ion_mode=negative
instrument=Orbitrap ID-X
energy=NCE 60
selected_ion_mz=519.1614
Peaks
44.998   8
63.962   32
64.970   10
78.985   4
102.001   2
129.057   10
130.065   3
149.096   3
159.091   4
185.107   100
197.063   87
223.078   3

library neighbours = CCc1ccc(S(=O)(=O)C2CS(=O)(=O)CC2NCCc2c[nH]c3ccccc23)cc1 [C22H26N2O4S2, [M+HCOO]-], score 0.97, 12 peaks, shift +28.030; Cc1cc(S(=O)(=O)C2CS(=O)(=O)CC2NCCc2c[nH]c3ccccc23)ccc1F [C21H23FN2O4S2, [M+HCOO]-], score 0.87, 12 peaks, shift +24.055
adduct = [M+HCOO]-
neutral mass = 474.1647
formula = C24H30N2O4S2
fragments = 197.063 C10H13O2S-, 185.107 C12H13N2-, 63.962 O2S-
groups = sulfone; secondary amine; benzene ring; indole
smiles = CC(C)(C)c1ccc(S(=O)(=O)C2CS(=O)(=O)CC2NCCc2c[nH]c3ccccc23)cc1
